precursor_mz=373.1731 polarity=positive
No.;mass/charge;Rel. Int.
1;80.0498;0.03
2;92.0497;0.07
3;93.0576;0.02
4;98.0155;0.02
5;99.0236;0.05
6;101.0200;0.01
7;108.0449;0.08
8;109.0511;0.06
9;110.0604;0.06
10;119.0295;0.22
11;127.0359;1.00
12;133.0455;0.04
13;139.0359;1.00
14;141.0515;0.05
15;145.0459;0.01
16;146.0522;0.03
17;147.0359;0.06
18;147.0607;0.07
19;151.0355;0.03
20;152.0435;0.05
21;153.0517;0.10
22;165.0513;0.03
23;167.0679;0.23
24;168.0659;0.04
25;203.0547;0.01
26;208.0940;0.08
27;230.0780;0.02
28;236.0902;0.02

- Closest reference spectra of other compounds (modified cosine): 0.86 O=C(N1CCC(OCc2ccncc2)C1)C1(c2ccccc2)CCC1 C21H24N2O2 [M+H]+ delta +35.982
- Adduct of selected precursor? [M+H]+
- Molecule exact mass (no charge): 372.1649
- what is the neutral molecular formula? C21H22F2N2O2
- Fragmentation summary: 167.0679 C10H9F2+; 153.0517 C9H7F2+; 139.0359 C8H5F2+; 127.0359 C7H5F2+; 119.0295 C8H4F+
- Identify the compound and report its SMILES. O=C(N1CCC(OCc2ccncc2)C1)C1(c2ccc(F)cc2F)CCC1
- Instrument: Bruker timsTOF Pro 2
- Collision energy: 60 eV
- CCS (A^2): 183.9
